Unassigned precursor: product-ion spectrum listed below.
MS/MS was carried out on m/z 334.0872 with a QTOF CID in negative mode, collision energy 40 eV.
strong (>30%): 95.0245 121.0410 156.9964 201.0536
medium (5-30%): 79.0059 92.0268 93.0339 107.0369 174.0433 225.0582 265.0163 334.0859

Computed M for [M-H]-: 334.0872 + 1.0073 = 335.0945
Elemental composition C15H17N3O4S (+1.5 ppm, RDBE 9), picked from 75 formulas within 10 ppm.
Formulas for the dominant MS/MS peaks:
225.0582 C11H13O3S-, loss of C4H3N3O
156.9964 C6H5O3S-, loss of C9H11N3O
95.0245 C4H3N2O-, loss of C11H13NO3S
93.0339 C6H5O-, loss of C9H11N3O3S
92.0268 C4H2N3-, loss of C11H14O4S
Fragment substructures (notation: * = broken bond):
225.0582 *S(=O)(=O)c1ccc(OC2CCCC2)cc1
156.9964 *Oc1ccc(S(*)(=O)=O)cc1
95.0245 *c1ccc(O)nn1
93.0339 *Oc1ccc(*)cc1
The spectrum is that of 4-(cyclopentyloxy)-N-(6-hydroxypyridazin-3-yl)benzene-1-sulfonamide, C15H17N3O4S, SMILES O=S(=O)(Nc1ccc(O)nn1)c1ccc(OC2CCCC2)cc1.
